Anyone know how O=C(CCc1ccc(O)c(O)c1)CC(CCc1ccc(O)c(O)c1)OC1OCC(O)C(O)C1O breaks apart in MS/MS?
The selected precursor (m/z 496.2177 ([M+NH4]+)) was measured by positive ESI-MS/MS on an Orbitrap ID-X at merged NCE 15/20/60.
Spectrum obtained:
big peaks (30-100%): 123.044 [C7H7O2+], 163.075 [C10H11O2+], 329.138 [C19H21O5+]. mid-size peaks (5-30%): 103.054 [C8H7+], 131.049 [C9H7O+], 145.065 [C10H9O+], 149.060 [C9H9O2+], 165.055 [C9H9O3+], 193.086 [C11H13O3+], 311.128 [C19H19O4+], 347.149 [C19H23O6+]. small peaks (0-5%): 73.028 [C3H5O2+], 121.065 [C8H9O+], 137.060 [C8H9O2+], 207.102 [C12H15O3+], 401.196 [C23H29O6+].
